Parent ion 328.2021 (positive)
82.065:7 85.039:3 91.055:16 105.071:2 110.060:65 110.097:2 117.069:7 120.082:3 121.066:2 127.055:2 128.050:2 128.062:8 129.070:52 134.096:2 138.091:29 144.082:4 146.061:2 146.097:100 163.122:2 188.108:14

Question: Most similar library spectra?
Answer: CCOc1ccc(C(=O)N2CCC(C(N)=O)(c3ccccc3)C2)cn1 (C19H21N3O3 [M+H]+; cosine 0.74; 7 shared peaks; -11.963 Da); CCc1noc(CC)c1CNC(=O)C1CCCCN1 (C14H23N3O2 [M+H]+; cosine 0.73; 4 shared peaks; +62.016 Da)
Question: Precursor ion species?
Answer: [M+H]+
Question: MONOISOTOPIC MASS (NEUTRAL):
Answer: 327.1947
Question: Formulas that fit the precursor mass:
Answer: C19H25N3O2 (+0.4 ppm), C17H30NO3P (-4.6 ppm), C9H26FN9OS (-5.1 ppm), C11H30ClN7S (-7.2 ppm); 27 CHNOPSFCl formulas within 10 ppm
Question: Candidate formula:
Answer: C19H25N3O2
Question: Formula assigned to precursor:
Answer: C19H26N3O2+
Question: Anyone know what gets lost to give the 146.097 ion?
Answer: C9H14N2O2
Question: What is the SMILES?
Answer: CCc1noc(CC)c1CC(=O)N1CC(N)C(c2ccccc2)C1
Question: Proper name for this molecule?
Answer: 1-[(3S,4R)-3-amino-4-phenylpyrrolidin-1-yl]-2-(3,5-diethyl-1,2-oxazol-4-yl)ethan-1-one
Question: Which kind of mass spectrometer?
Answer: Bruker timsTOF Pro 2
Question: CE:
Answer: 40 eV
Question: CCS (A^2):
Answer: 182.6
